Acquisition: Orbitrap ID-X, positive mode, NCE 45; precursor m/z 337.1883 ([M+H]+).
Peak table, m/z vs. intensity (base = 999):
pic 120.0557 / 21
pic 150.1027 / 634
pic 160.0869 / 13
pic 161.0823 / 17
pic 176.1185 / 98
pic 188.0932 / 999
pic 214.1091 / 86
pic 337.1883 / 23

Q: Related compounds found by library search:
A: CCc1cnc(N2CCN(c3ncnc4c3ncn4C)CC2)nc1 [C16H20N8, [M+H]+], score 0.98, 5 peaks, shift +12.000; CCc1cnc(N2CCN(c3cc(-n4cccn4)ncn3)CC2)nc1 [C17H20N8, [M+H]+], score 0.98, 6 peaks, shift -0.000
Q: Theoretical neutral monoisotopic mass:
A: 336.1811
Q: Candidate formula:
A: C17H20N8
Q: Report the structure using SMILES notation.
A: Cc1cc(C)nc(N2CCN(c3ccc(-n4cccn4)nn3)CC2)n1
